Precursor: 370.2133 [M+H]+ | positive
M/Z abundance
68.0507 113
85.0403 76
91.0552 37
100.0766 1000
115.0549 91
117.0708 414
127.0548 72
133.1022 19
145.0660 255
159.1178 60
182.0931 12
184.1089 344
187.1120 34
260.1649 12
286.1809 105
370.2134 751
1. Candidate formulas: C16H30F3N3OS (-0.4 ppm), C21H27N3O3 (+2.1 ppm), C19H29F2N3S (+2.7 ppm), C11H25F6N7 (-4.2 ppm), C16H36ClN3S2 (+5.7 ppm); 46 CHNOPSFCl formulas within 10 ppm
2. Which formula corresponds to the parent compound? C21H27N3O3
3. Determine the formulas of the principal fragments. 184.1089 C8H14N3O2+; 145.0660 C10H9O+; 117.0708 C9H9+; 100.0766 C5H10NO+; 68.0507 C4H6N+
4. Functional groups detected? amide; methoxy; benzene ring; pyrrolidine
5. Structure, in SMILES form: COC1CC(c2nnc(C)o2)N(C(=O)CC=Cc2ccc(C(C)C)cc2)C1
6. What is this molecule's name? 1-[(2R,4R)-4-methoxy-2-(5-methyl-1,3,4-oxadiazol-2-yl)pyrrolidin-1-yl]-4-[4-(propan-2-yl)phenyl]but-3-en-1-one
7. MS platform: Bruker timsTOF Pro 2
8. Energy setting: 20/40/60 eV combined
9. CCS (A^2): 194.9
